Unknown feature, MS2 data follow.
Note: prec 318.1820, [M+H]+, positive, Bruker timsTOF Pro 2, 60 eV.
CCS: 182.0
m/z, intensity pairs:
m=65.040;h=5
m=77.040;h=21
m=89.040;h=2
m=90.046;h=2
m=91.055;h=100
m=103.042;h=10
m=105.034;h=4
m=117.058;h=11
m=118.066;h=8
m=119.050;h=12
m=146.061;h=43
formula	C17H23N3O3
smiles	CNC(=O)C1(COC)CCCN1Cc1ccc(OC)c(C#N)c1
